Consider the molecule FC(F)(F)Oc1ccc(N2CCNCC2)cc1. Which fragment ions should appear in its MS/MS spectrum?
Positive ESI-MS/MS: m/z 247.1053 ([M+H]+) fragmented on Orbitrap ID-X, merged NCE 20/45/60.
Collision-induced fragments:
44.0494 [134]
91.0540 [52]
117.0571 [32]
118.0649 [83]
119.0728 [154]
202.0473 [22]
204.0630 [469]
247.1052 [999]
